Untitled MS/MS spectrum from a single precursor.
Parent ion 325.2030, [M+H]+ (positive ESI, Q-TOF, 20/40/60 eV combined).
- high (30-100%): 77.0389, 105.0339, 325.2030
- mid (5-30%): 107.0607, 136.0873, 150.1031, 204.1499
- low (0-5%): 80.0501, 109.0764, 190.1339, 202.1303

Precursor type [M+H]+; M(neutral) = 325.2030 - 1.0073 = 324.1957 Da.
Only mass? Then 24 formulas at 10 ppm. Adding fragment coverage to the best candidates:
C16H25FN4O2 -1.3 ppm, 99%
C19H24N4O +2.2 ppm, 99%
C17H29N2O2P -2.9 ppm, 79%
C18H29ClN2O -3.4 ppm, 79%
C16H28N4OS -8.2 ppm, 99%
Tied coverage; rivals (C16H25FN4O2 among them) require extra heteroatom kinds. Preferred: C19H24N4O, +2.2 ppm, RDBE 10.
Proposed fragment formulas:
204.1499 C12H18N3+, loss of C7H7NO
150.1031 C8H12N3+, loss of C11H13NO
136.0873 C7H10N3+, loss of C12H15NO
105.0339 C7H5O+, loss of C12H20N4; benzoyl
77.0389 C6H5+, loss of C13H20N4O; phenyl
The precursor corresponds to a C19H24N4O species with structure Cc1cnc(C)c(N2CCCC(CNC(=O)c3ccccc3)C2)n1.
